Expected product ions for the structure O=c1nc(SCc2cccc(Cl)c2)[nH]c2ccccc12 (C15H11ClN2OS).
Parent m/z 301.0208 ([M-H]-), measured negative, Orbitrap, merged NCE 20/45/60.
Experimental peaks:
41.998:20 (CNO-) / 57.975:4 / 116.037:7 (C7H4N2-) / 145.040:16 (C8H5N2O-) / 148.009:3 / 176.004:23 / 267.032:28 / 268.040:6 / 301.021:100 (C15H10ClN2OS-)
